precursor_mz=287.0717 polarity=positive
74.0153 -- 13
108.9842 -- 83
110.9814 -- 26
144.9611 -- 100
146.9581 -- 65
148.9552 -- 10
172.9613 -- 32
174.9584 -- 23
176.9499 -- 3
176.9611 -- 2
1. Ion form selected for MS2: [M+H]+
2. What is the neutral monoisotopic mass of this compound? 286.0640
3. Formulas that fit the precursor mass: C13H16Cl2N2O (+1.6 ppm), C12H10N6OS (+2.6 ppm), C7H16FN4O3PS (-7.2 ppm), C9H14N6OS2 (-9.2 ppm), C14H10F4O2 (+9.5 ppm); 49 CHNOPSFCl formulas within 10 ppm
4. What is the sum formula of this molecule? C13H16Cl2N2O
5. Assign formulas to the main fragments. 144.9611 C6H3Cl2+; 108.9842 C6H2Cl+; 74.0153 C6H2+
6. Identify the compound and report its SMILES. c1ccc(Cl)c(Cl)c1C(=O)N1CCC(CN)CC1
7. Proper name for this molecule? 1-[1-(2,3-dichlorobenzoyl)piperidin-4-yl]methanamine
8. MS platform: Bruker timsTOF Pro 2
9. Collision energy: 60 eV
10. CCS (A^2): 161.5
